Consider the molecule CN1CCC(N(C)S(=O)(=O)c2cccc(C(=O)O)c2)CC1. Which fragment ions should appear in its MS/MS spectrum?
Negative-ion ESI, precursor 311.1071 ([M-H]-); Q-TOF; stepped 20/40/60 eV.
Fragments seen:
LARGE [30-100%]:
191.0861 [C7H15N2O2S-] 267.1182 [C13H19N2O2S-] 311.1090 [C14H19N2O4S-]
MEDIUM [5-30%]:
63.9627 [O2S-] 64.9707 [HO2S-]
SMALL [0-5%]:
139.9932 [C6H4O2S-]
